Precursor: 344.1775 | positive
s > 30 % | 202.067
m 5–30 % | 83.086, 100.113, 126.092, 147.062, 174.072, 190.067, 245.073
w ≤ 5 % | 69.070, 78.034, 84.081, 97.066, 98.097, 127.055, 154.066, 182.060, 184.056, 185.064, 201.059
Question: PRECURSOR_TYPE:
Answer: [M+H]+
Question: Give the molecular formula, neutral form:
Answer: C19H22FN3O2
Question: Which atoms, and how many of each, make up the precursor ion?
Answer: C19H23FN3O2+
Question: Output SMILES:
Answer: CC1CCN(C(=O)NCc2cccnc2Oc2cccc(F)c2)CC1
Question: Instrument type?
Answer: Bruker timsTOF Pro 2
Question: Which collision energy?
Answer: 40 eV
Question: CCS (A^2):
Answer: 185.9
